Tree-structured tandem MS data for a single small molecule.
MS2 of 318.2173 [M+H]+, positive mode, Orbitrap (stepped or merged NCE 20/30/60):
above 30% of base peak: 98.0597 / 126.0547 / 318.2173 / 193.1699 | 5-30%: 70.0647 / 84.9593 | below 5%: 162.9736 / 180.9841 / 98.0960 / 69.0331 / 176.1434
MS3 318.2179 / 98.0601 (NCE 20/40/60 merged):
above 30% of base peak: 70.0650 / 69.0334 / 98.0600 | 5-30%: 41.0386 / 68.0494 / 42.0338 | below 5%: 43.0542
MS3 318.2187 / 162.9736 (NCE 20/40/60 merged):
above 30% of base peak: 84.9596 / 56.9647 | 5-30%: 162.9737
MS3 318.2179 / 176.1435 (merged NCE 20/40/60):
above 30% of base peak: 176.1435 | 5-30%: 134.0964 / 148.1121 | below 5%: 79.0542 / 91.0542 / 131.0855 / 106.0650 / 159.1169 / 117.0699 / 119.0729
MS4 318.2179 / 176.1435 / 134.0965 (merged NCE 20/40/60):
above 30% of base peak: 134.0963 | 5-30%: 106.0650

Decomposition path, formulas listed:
C18H28N3O2+, minus C13H20N2O gives C5H8NO+
C18H28N3O2+, minus C6H10N2O2 gives C12H18N+, minus C3H6 gives C9H12N+
{"formula": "C18H27N3O2", "smiles": "O=C1CCCN1CC(=O)N1N=C2CCCCC2C12CCCCC2"}
